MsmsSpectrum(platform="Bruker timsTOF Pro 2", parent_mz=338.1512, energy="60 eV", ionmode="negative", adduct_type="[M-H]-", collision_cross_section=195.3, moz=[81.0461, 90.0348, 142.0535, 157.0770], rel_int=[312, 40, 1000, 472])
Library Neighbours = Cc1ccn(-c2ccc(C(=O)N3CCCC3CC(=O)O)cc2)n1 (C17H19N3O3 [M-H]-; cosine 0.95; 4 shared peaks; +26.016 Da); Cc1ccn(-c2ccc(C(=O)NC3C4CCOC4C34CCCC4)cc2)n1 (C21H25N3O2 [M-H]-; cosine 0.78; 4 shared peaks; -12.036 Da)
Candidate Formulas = C19H21N3O3 (+0.5 ppm), C12H21N9OS (-1.5 ppm), C18H26ClNO3 (-4.9 ppm), C13H23F2N3O5 (-6.2 ppm), C15H27ClFNO4 (-8.2 ppm); 45 CHNOPSFCl formulas within 10 ppm
Formula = C19H21N3O3
Precursor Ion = C19H20N3O3-
Groups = carboxylic acid; amide; benzene ring; piperidine; pyrazole
Smiles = Cc1ccn(-c2ccc(C(=O)N3CC4CCC3C(C(=O)O)C4)cc2)n1
Name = 2-[4-(3-methyl-1H-pyrazol-1-yl)benzoyl]-2-azabicyclo[2.2.2]octane-6-carboxylic acid
